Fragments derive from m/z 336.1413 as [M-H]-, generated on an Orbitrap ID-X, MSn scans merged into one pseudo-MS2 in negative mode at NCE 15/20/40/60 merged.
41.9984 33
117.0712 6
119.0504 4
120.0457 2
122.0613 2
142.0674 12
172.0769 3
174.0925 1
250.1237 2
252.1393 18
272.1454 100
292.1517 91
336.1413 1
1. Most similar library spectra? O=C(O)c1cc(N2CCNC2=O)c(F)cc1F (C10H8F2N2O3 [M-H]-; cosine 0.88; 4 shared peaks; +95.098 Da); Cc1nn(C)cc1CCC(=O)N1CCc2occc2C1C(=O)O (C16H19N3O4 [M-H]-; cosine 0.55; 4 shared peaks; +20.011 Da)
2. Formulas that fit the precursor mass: C14H20FN7S (+0.2 ppm), C18H21F2NO3 (-1.1 ppm), C21H23NOS (-4.3 ppm), C16H21ClFN5 (+4.8 ppm); 23 CHNOPSFCl formulas within 5 ppm
3. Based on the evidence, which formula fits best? C18H21F2NO3
4. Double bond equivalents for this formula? 8
5. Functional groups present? carboxylic acid, amide, benzene ring, pyrrolidine
6. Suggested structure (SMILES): O=C(C1CCC(F)(F)CC1)N1CCC(C(=O)O)(c2ccccc2)C1
